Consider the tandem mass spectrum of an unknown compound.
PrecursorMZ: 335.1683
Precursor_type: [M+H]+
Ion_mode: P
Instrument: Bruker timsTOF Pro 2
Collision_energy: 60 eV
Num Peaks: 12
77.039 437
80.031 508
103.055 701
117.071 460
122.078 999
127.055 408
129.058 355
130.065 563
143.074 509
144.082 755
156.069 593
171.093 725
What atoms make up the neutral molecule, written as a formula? C17H20F2N4O. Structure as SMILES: CC(NC(=O)N1CCCC1C(F)F)c1cccc(-n2cccn2)c1.
